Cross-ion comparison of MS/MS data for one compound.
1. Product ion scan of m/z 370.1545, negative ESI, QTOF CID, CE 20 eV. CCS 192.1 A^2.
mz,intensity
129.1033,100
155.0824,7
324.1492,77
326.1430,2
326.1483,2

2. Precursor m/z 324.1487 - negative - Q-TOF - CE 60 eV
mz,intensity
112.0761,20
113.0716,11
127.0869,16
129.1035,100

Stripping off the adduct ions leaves 325.1563 from 370.1545 as [M+HCOO]-; 325.1560 from 324.1487 as [M-H]-.
Formula: C16H24ClN3O2
Fragments: from the [M-H]- precursor, 129.1035 C6H13N2O-; 127.0869 C6H11N2O-; 113.0716 C5H9N2O-; 112.0761 C6H10NO-
Name: 2-({[1-(4-chlorophenyl)propyl]carbamoyl}amino)-N-propylpropanamide
Smiles: N(C(=O)NC(CC)c1ccc(Cl)cc1)C(C)C(=O)NCCC
